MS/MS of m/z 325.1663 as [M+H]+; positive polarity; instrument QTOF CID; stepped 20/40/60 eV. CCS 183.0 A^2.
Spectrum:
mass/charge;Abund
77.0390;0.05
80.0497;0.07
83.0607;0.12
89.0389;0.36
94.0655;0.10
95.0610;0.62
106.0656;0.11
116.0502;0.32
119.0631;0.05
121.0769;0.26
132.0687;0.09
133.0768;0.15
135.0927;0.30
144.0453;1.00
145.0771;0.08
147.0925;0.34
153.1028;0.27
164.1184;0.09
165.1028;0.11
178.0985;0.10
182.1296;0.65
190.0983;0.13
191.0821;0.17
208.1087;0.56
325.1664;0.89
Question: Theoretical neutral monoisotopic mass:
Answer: 324.1586
Question: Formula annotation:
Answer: C18H20N4O2
Question: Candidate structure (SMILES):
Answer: Cn1cc(C2CN(C(=O)c3cc4ccccc4[nH]3)CC2CO)cn1
Question: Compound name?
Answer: [(3S,4R)-1-(1H-indole-2-carbonyl)-4-(1-methyl-1H-pyrazol-4-yl)pyrrolidin-3-yl]methanol
